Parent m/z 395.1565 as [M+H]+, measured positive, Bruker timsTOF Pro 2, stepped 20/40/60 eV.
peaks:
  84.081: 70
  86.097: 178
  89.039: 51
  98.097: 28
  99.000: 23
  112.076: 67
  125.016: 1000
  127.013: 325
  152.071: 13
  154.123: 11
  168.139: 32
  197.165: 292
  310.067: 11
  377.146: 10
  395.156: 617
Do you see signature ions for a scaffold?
125.016 = chlorobenzyl; 84.081 = tetrahydropyridinium (piperidine type)
So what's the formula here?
C20H27ClN2O2S
How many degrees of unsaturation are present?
8
Best-matching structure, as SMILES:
C1C(C(=O)N2CCCCC2)CCCN1C(=O)CSCc1ccc(Cl)cc1
